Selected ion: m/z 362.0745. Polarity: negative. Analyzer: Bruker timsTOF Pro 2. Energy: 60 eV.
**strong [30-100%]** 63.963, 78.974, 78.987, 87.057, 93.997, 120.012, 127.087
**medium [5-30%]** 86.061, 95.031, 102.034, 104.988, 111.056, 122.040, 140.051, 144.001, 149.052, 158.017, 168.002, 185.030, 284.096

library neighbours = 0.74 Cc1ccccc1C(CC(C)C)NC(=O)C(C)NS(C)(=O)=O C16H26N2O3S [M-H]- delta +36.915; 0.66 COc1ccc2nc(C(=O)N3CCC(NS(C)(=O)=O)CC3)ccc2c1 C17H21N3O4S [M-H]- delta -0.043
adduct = [M-H]-
neutral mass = 363.0820
formula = C14H19ClFN3O3S
precursor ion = C14H18ClFN3O3S-
fragments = 93.997 CH4NO2S-, 87.057 C3H7N2O-, 78.987 CH3O2S-
groups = amide, aniline nitrogen, sulfonamide, benzene ring, pyrrolidine, aryl fluoride, aryl chloride
smiles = CC(NS(C)(=O)=O)C(=O)NC1CCN(c2ccc(F)c(Cl)c2)C1
